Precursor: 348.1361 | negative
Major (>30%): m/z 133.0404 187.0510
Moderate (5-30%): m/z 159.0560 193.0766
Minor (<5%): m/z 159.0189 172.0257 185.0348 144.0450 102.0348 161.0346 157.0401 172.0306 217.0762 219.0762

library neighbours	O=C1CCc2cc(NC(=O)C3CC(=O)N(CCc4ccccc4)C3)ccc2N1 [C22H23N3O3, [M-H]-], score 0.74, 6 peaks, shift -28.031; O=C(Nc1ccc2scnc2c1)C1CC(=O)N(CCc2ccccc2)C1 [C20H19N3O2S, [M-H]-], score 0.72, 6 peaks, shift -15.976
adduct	[M-H]-
formula	C20H19N3O3
precursor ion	C20H18N3O3-
smiles	COC(C)C(=O)Nc1cccc(NC(=O)c2ccc3ccccc3n2)c1
instrument	Bruker timsTOF Pro 2
collision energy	60 eV
ccs	196.7
